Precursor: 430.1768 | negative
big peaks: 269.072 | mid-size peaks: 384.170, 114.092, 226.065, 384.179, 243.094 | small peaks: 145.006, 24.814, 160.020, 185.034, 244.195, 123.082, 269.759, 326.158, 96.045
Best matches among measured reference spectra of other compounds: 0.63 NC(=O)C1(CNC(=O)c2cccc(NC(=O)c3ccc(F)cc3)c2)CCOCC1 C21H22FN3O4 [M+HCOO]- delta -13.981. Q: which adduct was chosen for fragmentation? [M+HCOO]-. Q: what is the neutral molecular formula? C16H27N5O4S. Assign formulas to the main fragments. 384.170 C16H26N5O4S-, 269.072 C10H13N4O3S-, 226.065 C9H12N3O2S-, 145.006 C4H5N2O2S-, 114.092 C6H12NO-. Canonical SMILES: CC1COCCCN1C(=O)NC1CCN(S(=O)(=O)c2cnn(C)c2)CC1. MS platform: Bruker timsTOF Pro 2. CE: 40 eV. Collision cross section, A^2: 193.8.
